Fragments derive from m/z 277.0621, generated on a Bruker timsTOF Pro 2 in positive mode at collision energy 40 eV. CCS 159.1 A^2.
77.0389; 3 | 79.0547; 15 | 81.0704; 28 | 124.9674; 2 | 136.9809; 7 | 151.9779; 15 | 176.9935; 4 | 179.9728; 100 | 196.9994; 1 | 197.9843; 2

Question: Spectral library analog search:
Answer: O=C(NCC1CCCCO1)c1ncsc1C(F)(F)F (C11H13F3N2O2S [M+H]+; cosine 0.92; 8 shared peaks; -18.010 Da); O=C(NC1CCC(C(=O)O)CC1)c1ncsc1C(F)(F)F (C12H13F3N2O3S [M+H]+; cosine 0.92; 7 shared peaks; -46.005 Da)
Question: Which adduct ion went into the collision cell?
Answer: [M+H-H2O]+
Question: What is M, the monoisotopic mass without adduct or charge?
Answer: 294.0650
Question: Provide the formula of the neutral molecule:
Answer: C11H13F3N2O2S
Question: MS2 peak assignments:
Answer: 179.9728 C5HF3NOS+, 151.9779 C4HF3NS+, 81.0704 C6H9+
Question: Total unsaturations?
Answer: 5
Question: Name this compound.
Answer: N-[(1-hydroxycyclopentyl)methyl]-5-(trifluoromethyl)-1,3-thiazole-4-carboxamide
Question: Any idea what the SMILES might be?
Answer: O=C(NCC1(O)CCCC1)c1ncsc1C(F)(F)F
